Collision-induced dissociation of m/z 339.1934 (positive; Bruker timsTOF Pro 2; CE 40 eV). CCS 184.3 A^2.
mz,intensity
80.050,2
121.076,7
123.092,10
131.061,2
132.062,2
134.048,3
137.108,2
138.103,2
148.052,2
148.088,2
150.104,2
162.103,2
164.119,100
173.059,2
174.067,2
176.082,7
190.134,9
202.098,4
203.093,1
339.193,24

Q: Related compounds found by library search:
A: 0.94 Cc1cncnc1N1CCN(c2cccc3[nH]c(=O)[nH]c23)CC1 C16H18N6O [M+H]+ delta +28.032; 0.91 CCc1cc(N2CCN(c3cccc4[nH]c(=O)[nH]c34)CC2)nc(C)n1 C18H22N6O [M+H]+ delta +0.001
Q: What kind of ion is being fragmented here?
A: [M+H]+
Q: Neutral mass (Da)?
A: 338.1855
Q: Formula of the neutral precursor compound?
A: C18H22N6O
Q: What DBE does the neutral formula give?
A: 11
Q: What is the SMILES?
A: Cc1nc(C)c(C)c(N2CCN(c3cccc4[nH]c(=O)[nH]c34)CC2)n1
